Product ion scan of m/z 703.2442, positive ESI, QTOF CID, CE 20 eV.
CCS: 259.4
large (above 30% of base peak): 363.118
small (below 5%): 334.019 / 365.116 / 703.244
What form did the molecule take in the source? [2M+Na]+
Neutral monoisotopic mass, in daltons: 340.1279
What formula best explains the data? C16H24N2O2S2
